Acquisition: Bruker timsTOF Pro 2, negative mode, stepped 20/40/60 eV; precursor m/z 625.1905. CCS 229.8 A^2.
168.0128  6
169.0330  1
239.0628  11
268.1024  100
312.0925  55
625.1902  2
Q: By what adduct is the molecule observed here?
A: [2M-H]-
Q: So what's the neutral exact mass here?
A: 313.0984
Q: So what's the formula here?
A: C14H19NO5S
Q: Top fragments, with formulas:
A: 268.1024 C13H18NO3S-; 168.0128 C7H6NO2S-
Q: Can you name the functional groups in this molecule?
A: carboxylic acid, amide, sulfone, benzene ring
Q: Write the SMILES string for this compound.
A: CCS(=O)(=O)c1ccc(CNC(=O)C(C)(C)C(=O)O)cc1
